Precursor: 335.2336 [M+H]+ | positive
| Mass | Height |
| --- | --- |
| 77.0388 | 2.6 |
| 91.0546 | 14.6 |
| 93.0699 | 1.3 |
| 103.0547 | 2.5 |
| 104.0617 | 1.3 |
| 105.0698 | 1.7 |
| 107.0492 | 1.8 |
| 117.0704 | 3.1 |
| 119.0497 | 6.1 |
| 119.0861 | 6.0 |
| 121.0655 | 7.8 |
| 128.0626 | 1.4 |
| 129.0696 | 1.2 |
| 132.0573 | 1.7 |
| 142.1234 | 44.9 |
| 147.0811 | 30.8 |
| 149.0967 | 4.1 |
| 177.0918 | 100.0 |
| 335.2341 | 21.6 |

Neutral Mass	334.2256
Candidate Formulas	C12H30N8OS (0.0 ppm), C19H30N2O3 (+2.0 ppm), C18H35ClO3 (-3.4 ppm), C19H33ClF2 (+7.3 ppm); 16 CHNOPSFCl formulas within 10 ppm
Formula	C19H30N2O3
Fragments	177.0918 C11H13O2+; 149.0967 C10H13O+; 147.0811 C10H11O+; 142.1234 C8H16NO+; 121.0655 C8H9O+; 119.0861 C9H11+; 119.0497 C8H7O+; 91.0546 C7H7+
Diagnostic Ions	91.0546 = benzyl/tropylium; 77.0388 = phenyl
Groups	alcohol; methoxy; secondary amine; tertiary amine; benzene ring; piperidine
Name	2-[4-({[(5-methoxy-2-methyl-2,3-dihydro-1-benzofuran-6-yl)methyl]amino}methyl)piperidin-1-yl]ethan-1-ol
Smiles	COc1cc2c(cc1CNCC1CCN(CCO)CC1)OC(C)C2
Instrument	Bruker timsTOF Pro 2
Collision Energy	20/40/60 eV combined
Ccs	181.0
